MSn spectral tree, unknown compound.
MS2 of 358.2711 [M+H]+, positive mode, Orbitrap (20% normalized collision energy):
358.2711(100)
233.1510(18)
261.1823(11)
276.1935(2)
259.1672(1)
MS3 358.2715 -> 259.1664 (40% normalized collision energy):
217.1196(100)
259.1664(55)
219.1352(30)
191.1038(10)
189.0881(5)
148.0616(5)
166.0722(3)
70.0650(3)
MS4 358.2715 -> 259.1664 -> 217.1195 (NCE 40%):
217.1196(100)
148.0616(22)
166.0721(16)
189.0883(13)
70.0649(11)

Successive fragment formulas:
C19H32N7+ -(C6H13N)-> C13H19N6+ -(C3H6)-> C10H13N6+
FORMULA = C19H31N7
SMILES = n1c(N2CCN(C3CCCCC3)CC2)nc2c(cnn2C)c1NC(C)C
NAME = 6-(4-CYCLOHEXYLPIPERAZIN-1-YL)-1-METHYL-N-(PROPAN-2-YL)-1H-PYRAZOLO[3,4-D]PYRIMIDIN-4-AMINE
